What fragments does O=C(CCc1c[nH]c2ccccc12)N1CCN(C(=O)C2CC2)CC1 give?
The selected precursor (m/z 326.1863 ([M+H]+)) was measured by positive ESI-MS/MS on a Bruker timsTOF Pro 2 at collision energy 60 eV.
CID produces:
strong (>30%): 130.065
medium (5-30%): 87.092 103.054 77.039
weak (<5%): 128.050 69.034
